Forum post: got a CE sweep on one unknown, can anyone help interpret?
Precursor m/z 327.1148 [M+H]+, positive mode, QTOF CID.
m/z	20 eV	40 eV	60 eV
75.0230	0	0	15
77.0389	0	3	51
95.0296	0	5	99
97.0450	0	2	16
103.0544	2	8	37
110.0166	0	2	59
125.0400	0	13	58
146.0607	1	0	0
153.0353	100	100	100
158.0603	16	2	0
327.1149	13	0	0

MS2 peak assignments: 158.0603 C10H8NO+, 153.0353 C8H6FO2+, 125.0400 C7H6FO+, 110.0166 C6H3FO+, 97.0450 C6H6F+, 95.0296 C6H4F+, 77.0389 C6H5+, 75.0230 C6H3+
Elemental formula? C18H15FN2O3
What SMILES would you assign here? COc1ccc(C(=O)NCc2ncc(-c3ccccc3)o2)cc1F
